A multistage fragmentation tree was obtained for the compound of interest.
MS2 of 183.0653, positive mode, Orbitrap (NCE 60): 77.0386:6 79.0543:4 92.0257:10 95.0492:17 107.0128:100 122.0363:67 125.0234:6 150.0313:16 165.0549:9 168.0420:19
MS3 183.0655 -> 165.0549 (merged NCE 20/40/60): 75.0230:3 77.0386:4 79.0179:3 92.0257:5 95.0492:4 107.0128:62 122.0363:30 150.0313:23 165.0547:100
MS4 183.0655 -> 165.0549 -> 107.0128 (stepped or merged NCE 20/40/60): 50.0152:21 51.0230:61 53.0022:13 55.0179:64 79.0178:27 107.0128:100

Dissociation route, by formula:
C9H11O4+ -(H2O)-> C9H9O3+ -(C3H6O)-> C6H3O2+
{"adduct": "[M+H]+", "formula": "C9H10O4", "class": "Benzoic acids and derivatives", "smiles": "O(C)c1cccc(OC)c1C(=O)O", "name": "2,6-DIMETHOXYBENZOIC ACID"}
